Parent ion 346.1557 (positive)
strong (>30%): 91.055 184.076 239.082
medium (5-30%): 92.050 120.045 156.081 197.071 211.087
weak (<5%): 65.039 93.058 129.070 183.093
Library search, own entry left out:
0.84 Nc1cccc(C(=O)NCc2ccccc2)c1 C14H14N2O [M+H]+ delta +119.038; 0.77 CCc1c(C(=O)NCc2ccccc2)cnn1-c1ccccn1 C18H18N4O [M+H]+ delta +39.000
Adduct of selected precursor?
[M+H]+
Calc. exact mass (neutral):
345.1477
Suggest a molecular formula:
C21H19N3O2
Precursor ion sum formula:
C21H20N3O2+
For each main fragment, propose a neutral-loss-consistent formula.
239.082 C14H11N2O2+, 211.087 C13H11N2O+, 183.093 C12H11N2+, 120.045 C7H6NO+, 92.050 C6H6N+, 91.055 C7H7+
Anyone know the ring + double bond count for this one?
14
Structural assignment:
C(C(=O)Nc1cccc(C(=O)NCc2ccccc2)c1)c1cccnc1
Instrument:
Bruker timsTOF Pro 2
CE:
40 eV
Collision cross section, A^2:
181.3
